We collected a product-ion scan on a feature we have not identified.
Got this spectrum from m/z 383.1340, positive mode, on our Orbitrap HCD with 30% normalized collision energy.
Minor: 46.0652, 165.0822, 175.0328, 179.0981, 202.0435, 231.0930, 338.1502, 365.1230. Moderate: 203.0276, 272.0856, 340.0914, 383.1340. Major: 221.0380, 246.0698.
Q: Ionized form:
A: [M+H]+
Q: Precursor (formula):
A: C20H20FN4OS+
Q: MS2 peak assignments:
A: 340.0914 C18H15FN3OS+; 272.0856 C14H14N3OS+; 246.0698 C12H12N3OS+; 203.0276 C10H7N2OS+; 179.0981 C10H12FN2+
Q: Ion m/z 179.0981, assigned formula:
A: C10H12FN2+
Q: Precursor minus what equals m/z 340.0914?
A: C2H5N
Q: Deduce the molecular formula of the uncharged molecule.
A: C20H19FN4OS
Q: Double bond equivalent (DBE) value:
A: 13
Q: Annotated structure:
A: O=C(c1csc(Nc2ccccc2)n1)N1CCN(c2ccccc2F)CC1
